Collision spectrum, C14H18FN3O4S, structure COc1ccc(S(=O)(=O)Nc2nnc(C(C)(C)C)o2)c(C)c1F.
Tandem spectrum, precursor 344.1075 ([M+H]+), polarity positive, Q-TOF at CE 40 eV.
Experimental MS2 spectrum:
139.056 999 C8H8FO+
155.051 260
109.045 218 C7H6F+
124.032 73
91.055 61
167.062 52
96.038 52 C6H5F+
203.018 47 C8H8FO3S+
105.034 32
77.039 30
83.030 25
